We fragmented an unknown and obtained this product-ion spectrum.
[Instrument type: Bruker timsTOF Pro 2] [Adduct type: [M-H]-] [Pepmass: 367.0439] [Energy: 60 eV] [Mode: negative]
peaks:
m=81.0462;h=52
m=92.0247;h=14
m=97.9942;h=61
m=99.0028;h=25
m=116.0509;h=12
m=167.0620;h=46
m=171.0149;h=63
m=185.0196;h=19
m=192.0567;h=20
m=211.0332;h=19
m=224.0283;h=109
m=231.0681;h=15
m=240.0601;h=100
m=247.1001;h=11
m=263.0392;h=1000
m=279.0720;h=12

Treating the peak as [M-H]- leaves a neutral of 367.0439 + 1.0073 = 368.0512 Da.
There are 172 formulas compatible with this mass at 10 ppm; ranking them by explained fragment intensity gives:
C16H12N6OS2 -0.6 ppm, 100%
C14H14FN4O3PS +1.0 ppm, 100%
C8H13F5N6OS2 -0.2 ppm, 99%
C10H11F3N6O4S -0.8 ppm, 99%
Equal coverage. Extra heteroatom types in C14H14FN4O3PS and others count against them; C16H12N6OS2 stands (-0.6 ppm, RDBE 14).
Subformula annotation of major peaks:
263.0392 C14H7N4S-, loss of C2H4N2OS
240.0601 C13H10N3S-, loss of C3HN3OS
224.0283 C12H6N3S-, loss of C4H5N3OS
81.0462 C4H5N2-, loss of C12H6N4OS2
Answer: C16H12N6OS2, Cn1ccnc1-c1sc(NC(=O)c2cnns2)nc1-c1ccccc1
